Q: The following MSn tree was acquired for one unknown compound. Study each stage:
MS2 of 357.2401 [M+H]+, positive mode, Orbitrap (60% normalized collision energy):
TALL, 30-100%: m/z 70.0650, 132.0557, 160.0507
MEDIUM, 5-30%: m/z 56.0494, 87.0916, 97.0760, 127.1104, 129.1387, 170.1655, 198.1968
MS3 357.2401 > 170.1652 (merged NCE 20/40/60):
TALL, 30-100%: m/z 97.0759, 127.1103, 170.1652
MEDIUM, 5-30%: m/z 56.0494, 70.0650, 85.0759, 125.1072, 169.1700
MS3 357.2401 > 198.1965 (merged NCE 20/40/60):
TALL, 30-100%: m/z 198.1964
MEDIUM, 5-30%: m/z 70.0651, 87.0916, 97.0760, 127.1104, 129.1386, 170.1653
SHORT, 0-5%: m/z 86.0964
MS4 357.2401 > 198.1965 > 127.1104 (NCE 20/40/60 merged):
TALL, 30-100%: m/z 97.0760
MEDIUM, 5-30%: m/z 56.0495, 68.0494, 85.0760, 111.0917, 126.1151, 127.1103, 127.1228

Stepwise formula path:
C19H29N6O+ -(C10H9N3O)-> C9H20N3+
C19H29N6O+ -(C8H5N3O)-> C11H24N3+ -(C5H11)-> C6H13N3+
What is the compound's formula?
C19H28N6O
SMILES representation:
c1cccn2ncc(NC(=O)N3CCC(N4CCN(C(C)C)CC4)C3)c12
